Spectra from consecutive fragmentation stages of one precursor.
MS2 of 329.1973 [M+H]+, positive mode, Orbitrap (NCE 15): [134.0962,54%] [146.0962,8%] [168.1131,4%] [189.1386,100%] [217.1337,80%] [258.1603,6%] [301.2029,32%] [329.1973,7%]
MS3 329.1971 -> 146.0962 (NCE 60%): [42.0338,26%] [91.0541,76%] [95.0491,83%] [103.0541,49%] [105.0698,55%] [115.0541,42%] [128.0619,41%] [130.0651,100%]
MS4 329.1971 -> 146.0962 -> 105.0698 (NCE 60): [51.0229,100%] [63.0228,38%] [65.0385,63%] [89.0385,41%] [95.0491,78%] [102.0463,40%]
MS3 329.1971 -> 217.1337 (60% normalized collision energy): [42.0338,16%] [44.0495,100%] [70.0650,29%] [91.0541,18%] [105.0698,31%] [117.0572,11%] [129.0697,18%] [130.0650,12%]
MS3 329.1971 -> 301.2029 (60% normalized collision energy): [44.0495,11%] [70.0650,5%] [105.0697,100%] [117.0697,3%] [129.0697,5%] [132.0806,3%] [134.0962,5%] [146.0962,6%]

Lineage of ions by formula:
C18H25N4O2+ -(C8H13N3O2)-> C10H12N+ -(C2H3N)-> C8H9+
C18H25N4O2+ -(C5H8N2O)-> C13H17N2O+
C18H25N4O2+ -(CO)-> C17H25N4O+
{"formula": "C18H24N4O2", "smiles": "CC(C)c1noc(CN2CCCNC(=O)C2Cc2ccccc2)n1"}
